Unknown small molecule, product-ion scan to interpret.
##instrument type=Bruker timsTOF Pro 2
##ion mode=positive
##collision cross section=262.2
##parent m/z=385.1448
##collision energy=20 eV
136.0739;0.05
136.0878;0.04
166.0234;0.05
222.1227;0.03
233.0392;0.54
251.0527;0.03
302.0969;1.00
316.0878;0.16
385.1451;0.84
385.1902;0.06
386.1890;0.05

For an [M+H]+ ion, the uncharged species has mass 385.1448 - 1.0073 = 384.1375 Da.
formula_candidates=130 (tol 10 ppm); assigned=C18H20N6O2S; error=+1.8 ppm; rdbe=12
Fragment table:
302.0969 C15H16N3O2S+, loss of C3H5N3
233.0392 C11H9N2O2S+, loss of C7H12N4
136.0878 C7H10N3+, loss of C11H11N3O2S
Putative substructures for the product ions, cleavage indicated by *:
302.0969 *C1CCCN1C(=O)c1csc(Nc2ccc(OC)cc2)n1
233.0392 *C(=O)c1csc(Nc2ccc(OC)cc2)n1
136.0878 *CCCC(*)c1nncn1C
These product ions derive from COc1ccc(Nc2nc(C(=O)N3CCCC3c3nncn3C)cs2)cc1, molecular formula C18H20N6O2S.
